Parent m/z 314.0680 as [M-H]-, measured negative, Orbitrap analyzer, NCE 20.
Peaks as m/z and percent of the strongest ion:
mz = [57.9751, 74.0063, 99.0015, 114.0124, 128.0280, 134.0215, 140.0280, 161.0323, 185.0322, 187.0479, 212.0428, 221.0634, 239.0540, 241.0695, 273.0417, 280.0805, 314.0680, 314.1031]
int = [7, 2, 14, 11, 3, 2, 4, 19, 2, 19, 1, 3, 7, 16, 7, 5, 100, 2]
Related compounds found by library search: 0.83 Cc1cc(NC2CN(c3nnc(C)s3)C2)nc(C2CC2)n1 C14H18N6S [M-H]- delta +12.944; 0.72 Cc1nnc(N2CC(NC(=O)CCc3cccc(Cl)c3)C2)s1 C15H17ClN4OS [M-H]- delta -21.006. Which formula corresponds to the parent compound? C12H12F3N5S. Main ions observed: 187.0479 C8H6F3N2-, 161.0323 C6H4F3N2-, 140.0280 C5H6N3S-, 128.0280 C4H6N3S-, 114.0124 C3H4N3S-, 99.0015 C3H3N2S-. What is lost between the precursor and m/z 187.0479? C4H5N3S. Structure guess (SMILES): Cc1nnc(N2CC(Nc3ccc(C(F)(F)F)cn3)C2)s1. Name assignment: N-[1-(5-Methyl-1,3,4-thiadiazol-2-yl)azetidin-3-yl]-5-(trifluoromethyl)pyridin-2-amine.
